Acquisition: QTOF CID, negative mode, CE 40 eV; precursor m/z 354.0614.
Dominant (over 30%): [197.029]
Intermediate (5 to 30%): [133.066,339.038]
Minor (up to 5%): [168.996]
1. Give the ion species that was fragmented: [M-H]-
2. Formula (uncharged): C16H15F2NO4S
3. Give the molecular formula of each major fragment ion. 339.038 C15H11F2NO4S-, 133.066 C9H9O-
4. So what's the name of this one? N-(3,5-difluoro-4-methoxyphenyl)-3,4-dihydro-2H-1-benzopyran-6-sulfonamide
5. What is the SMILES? COc1c(F)cc(NS(=O)(=O)c2ccc3c(c2)CCCO3)cc1F
